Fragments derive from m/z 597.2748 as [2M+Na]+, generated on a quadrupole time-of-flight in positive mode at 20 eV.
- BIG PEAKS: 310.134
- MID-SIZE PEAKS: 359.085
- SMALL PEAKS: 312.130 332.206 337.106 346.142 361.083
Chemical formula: C16H18FN3O.
